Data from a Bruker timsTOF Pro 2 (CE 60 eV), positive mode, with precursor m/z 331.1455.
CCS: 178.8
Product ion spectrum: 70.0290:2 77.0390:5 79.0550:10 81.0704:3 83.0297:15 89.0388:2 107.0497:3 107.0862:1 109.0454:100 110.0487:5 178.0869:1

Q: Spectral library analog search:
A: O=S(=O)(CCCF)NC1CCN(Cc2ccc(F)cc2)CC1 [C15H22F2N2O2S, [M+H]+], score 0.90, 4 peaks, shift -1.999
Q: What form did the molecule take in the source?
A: [M+H]+
Q: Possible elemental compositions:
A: C18H19FN2O3 (+0.8 ppm), C18H19F5 (-7.5 ppm), C14H25ClF2O4 (-8.2 ppm); 58 CHNOPSFCl formulas within 10 ppm
Q: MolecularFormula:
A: C18H19FN2O3
Q: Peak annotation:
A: 109.0454 C7H6F+, 77.0390 C6H5+
Q: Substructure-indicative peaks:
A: 109.0454 = fluorobenzyl; 77.0390 = phenyl
Q: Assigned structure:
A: CC(C(=O)NCc1ccc(F)cc1)N1C(=O)C2CC=CCC2C1=O
